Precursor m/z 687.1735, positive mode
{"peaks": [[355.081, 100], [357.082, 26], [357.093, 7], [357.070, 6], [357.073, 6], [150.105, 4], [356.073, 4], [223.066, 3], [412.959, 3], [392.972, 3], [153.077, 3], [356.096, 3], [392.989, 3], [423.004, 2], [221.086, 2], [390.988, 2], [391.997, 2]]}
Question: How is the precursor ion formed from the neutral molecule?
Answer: [2M+Na]+
Question: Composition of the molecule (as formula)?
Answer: C17H17ClN2O3
Question: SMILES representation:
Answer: O=C1CC2(CCC2)N(C(=O)c2ccc(Cl)c3occc23)CCN1
Question: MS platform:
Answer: Bruker timsTOF Pro 2
Question: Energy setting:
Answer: 60 eV
Question: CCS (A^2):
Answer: 248.9
